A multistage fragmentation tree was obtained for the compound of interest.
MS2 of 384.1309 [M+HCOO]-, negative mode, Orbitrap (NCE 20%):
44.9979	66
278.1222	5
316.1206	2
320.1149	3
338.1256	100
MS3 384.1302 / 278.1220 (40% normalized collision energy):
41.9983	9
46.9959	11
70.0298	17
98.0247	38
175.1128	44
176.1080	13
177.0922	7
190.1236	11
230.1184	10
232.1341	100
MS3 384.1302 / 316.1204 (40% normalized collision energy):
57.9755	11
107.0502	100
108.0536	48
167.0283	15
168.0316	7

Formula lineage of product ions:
C18H26NO4S2-, minus C3H6O2S gives C15H20NO2S-
{"formula": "C17H25NO2S2", "smiles": "CC(C)(C)c1ccc(C(=O)NCC2(O)CSCCSC2)cc1"}
